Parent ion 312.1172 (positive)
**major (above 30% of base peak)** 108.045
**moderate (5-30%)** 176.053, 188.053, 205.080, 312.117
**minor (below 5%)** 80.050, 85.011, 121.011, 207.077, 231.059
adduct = [M+H]+
candidate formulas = C17H17N3OS (+2.2 ppm), C14H15F2N3O3 (+5.7 ppm), C8H16F2N7O2P (+9.0 ppm); 41 CHNOPSFCl formulas within 10 ppm
formula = C17H17N3OS
fragments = 205.080 C11H13N2S+; 176.053 C10H10NS+; 108.045 C6H6NO+
groups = amide; benzene ring; thiazole
smiles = Cc1[nH]ccc1C(=O)NCCc1csc(-c2ccccc2)n1
name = 2-methyl-N-[2-(2-phenyl-1,3-thiazol-4-yl)ethyl]-1H-pyrrole-3-carboxamide
instrument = Bruker timsTOF Pro 2
collision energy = 20/40/60 eV combined
ccs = 171.1
